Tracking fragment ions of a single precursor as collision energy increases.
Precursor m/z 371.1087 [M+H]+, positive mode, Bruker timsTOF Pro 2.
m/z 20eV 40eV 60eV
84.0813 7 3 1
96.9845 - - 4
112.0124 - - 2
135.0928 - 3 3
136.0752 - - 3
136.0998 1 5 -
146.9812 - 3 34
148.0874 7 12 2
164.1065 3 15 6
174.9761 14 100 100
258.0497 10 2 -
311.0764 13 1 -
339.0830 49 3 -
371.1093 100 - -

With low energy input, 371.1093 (C16H18ClF2N4O2+) is the prominent product ion; with high energy input, 174.9761 (C7H2ClF2O+) is.
- Neutral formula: C16H17ClF2N4O2
- Proposed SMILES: COCc1n[nH]c(C2CCCCN2C(=O)c2cc(F)c(F)cc2Cl)n1
